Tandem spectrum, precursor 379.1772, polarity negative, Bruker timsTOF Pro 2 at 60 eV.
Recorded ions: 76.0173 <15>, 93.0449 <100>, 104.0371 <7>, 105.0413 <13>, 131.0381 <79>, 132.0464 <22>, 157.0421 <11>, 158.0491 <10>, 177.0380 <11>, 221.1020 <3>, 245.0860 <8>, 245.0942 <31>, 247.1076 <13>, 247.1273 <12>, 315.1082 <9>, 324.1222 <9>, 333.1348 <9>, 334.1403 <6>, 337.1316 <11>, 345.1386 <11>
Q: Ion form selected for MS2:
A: [M-H]-
Q: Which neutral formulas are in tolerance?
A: C21H24N4O3 (-1.0 ppm), C17H28F3N2O2P (+1.1 ppm), C18H25FN4O4 (-4.0 ppm), C24H28O2S (+9.1 ppm); 70 CHNOPSFCl formulas within 10 ppm
Q: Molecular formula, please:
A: C21H24N4O3
Q: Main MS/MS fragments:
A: 345.1386 C20H17N4O2-; 337.1316 C18H17N4O3-; 245.0942 C13H13N2O3-; 245.0860 C15H9N4-; 158.0491 C9H6N2O-; 157.0421 C9H5N2O-; 132.0464 C8H6NO-; 93.0449 C5H5N2-
Q: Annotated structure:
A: Cc1ccc(C(=O)N2CCOCC2)cc1NC(=O)c1ccc(NC2CC2)nc1
